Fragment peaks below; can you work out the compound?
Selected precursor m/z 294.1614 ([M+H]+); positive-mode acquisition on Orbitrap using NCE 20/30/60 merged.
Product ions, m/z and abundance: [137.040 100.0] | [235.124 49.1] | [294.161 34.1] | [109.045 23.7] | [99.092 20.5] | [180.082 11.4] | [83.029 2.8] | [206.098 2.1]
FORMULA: C15H20FN3O2
SMILES: CNC(=O)CN1CCN(C(=O)c2cc(C)ccc2F)CC1
